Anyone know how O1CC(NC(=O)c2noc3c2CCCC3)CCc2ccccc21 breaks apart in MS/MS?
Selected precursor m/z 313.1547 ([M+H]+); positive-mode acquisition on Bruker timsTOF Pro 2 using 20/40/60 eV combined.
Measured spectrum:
Product m/z	I	ion
77.0397	7	C6H5+
79.0551	3	C6H7+
91.0551	38	C7H7+
107.0501	25	C7H7O+
117.0710	3	C9H9+
119.0865	14	C9H11+
122.0611	3	C7H8NO+
128.0625	4	C10H8+
129.0704	4	C10H9+
131.0500	4	C9H7O+
132.0576	13	C9H8O+
145.0659	2	C10H9O+
147.0814	100	C10H11O+
150.0560	24	C8H8NO2+
167.0822	17	C8H11N2O2+
313.1553	95	C18H21N2O3+
